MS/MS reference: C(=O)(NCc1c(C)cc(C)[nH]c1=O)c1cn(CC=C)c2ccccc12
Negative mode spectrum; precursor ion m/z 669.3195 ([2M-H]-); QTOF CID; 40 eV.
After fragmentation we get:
# MZ	I [%]	label
334.1571	100	C20H20N3O2-
199.0881	67	C12H11N2O-
134.0614	14	C8H8NO-
122.0619	4	C7H8NO-
